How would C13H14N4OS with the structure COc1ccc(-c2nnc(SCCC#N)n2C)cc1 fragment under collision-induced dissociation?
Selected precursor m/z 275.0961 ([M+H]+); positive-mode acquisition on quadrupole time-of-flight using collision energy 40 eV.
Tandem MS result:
strong (>30%): 179.052 207.047 [C9H9N3OS+] 222.070 [C10H12N3OS+]
medium (5-30%): 109.045 133.053 134.058 163.087
